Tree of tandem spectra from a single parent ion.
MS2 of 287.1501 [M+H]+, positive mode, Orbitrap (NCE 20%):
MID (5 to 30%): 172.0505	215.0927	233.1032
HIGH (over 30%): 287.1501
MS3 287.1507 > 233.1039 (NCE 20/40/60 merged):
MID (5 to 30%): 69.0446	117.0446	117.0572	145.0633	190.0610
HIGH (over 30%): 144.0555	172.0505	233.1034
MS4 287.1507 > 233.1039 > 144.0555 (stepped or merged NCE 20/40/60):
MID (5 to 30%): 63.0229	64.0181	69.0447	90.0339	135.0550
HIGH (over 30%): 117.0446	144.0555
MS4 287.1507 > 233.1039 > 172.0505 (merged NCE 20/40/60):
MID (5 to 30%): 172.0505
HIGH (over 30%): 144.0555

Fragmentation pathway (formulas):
C15H19N4O2+ -(C4H6)-> C11H13N4O2+ -(C3H7NO2)-> C8H6N3+
C15H19N4O2+ -(C4H6)-> C11H13N4O2+ -(C2H7NO)-> C9H6N3O+
- Which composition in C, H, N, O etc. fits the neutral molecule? C15H18N4O2
- Connectivity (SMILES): CC1CCOCCN1C(=O)c1ccnc(-n2cccn2)c1
